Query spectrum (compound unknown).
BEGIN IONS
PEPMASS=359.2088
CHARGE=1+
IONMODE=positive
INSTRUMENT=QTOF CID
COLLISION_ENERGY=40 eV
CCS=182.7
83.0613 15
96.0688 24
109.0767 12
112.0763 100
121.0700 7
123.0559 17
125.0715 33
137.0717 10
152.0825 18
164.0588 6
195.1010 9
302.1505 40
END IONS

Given [M+H]+, one obtains M = 359.2088 - 1.0073 = 358.2015 Da.
10 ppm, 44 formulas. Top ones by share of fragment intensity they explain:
C16H27FN4O4 -0.3 ppm, 79%
C19H26N4O3 +2.9 ppm, 93%
C14H27ClN8O +5.3 ppm, 93%
C13H27N8O2P +5.8 ppm, 93%
C12H23FN10O2 +7.2 ppm, 93%
Fragment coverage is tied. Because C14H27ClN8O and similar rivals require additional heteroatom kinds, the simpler C19H26N4O3 is chosen (+2.9 ppm; RDBE 9).
Proposed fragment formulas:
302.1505 C16H20N3O3+, loss of C3H7N
152.0825 C7H10N3O+, loss of C12H17NO2
125.0715 C6H9N2O+, loss of C13H18N2O2
112.0763 C6H10NO+, loss of C13H17N3O2
96.0688 C5H8N2+, loss of C14H19N2O3
This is N-{[(2S,3S)-4-methyl-3-(1-methyl-1H-imidazol-5-yl)morpholin-2-yl]methyl}-2-(4-methylphenoxy)acetamide (C19H26N4O3): Cc1ccc(OCC(=O)NCC2OCCN(C)C2c2cncn2C)cc1
Closely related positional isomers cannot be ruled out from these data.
